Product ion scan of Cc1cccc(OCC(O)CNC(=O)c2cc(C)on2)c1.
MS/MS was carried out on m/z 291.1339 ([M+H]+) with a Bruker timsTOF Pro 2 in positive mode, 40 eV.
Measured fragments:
91.055 (296) 96.045 (54) 110.024 (1000) 117.070 (86) 119.086 (293) 132.058 (64) 139.051 (75) 147.081 (133)
CCS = 171.5
